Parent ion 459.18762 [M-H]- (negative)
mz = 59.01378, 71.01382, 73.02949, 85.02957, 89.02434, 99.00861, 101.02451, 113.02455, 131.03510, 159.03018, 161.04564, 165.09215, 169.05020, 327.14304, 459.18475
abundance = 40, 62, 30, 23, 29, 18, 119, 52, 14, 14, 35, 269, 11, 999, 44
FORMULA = C21H32O11
DIAGNOSTIC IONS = 113.02455 = hexuronic-acid or hexose ring fragment; 59.01378 = acetate or sugar cross-ring ion
CLASS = Fatty acyl glycosides
SMILES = CC(CCc1ccc(O)cc1)OC1OC(COC2OC(CO)C(O)C2O)C(O)C(O)C1O
NAME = 6''-Arabinosylrhododendrin
REPORTED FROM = Betula platyphylla, Betula pendula
INSTRUMENT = Orbitrap ID-X
COLLISION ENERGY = NCE 30
